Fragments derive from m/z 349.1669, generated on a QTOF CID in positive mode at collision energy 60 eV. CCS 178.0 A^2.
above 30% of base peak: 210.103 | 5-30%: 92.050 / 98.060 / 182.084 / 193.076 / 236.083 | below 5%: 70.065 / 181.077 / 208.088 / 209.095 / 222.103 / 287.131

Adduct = [M+H]+
Candidate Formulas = C19H25ClN2O2 (-2.4 ppm), C20H20N4O2 (+2.9 ppm), C13H27ClF2N2O4 (-9.0 ppm); 60 CHNOPSFCl formulas within 10 ppm
Formula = C20H20N4O2
Diagnostic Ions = 70.065 = pyrrolinium (proline/pyrrolidine immonium)
Rdbe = 13
Groups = amide, benzene ring, pyrrolidine, imidazole
Smiles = CC(=O)N1CCC(C(=O)Nc2cccc(-c3nc4ccccc4[nH]3)c2)C1
